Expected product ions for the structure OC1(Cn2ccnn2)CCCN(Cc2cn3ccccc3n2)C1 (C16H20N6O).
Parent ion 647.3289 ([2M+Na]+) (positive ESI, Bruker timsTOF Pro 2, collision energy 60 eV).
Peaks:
[335.1602, 1000] <C16H20N6NaO+>;[250.1327, 578];[182.0699, 337] <C9H9N3Na+>;[194.0686, 262] <C10H9N3Na+>;[168.0546, 204] <C10H6N3+>;[220.0871, 108];[252.1105, 105] <C13H15N3NaO+>
